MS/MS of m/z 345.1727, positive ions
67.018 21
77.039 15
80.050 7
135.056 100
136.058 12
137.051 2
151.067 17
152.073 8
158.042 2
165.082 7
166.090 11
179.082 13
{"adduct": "[M+H]+", "formula": "C18H21FN4O2", "diagnostic_ions": "77.039 = phenyl", "rdbe": "10", "smiles": "c1cc2c(cc1F)N(C)CCN2C(=O)c1n[nH]c2c1CC(C)OC2C", "instrument": "Bruker timsTOF Pro 2", "collision_energy": "60 eV", "ccs": "175.3"}
